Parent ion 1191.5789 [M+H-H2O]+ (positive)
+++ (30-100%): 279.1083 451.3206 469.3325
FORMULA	C57H92O27
NP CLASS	Terpenoids / Triterpenoids / Oleanane triterpenoids
GROUPS	ester; alcohol; glycoside
SMILES	CC1OC(OC2C(OC(=O)C34CCC(C)(C)CC3C3=CCC5C6(C)CC(O)C(OC7OC(CO)C(O)C(O)C7O)C(C)(CO)C6C(O)CC5(C)C3(C)CC4)OCC(O)C2O)C(O)C(O)C1OC1OCC(O)C(OC2OCC(O)(CO)C2O)C1O
NAME	Butyroside A
REPORTED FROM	Diploknema butyracea, Argania spinosa
INSTRUMENT	Orbitrap ID-X
COLLISION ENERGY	NCE 15%
